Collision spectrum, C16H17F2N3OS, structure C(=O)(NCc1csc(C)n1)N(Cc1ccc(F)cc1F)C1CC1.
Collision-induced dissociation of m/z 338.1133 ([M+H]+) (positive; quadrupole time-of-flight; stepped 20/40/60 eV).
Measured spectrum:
strong (>30%): 112.0222 127.0359 155.0282
medium (5-30%): 184.0939 338.1146
weak (<5%): 70.9958 101.0201 107.0297
Ion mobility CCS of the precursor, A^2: 173.0
